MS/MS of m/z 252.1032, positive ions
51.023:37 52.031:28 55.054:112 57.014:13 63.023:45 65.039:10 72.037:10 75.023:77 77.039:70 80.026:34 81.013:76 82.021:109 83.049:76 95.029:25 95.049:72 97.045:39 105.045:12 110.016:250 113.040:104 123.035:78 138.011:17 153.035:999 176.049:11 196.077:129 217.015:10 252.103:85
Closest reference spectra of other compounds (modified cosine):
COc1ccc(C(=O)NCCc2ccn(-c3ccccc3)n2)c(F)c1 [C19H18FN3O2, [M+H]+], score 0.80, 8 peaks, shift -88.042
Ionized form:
[M+H-H2O]+
Candidate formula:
C13H16FNO4
Proposed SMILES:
COc1ccc(C(=O)NC(C)C(C)C(=O)O)c(F)c1
Instrument:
Orbitrap ID-X, MSn scans merged into one pseudo-MS2
Energy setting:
merged NCE 15/20/40/60
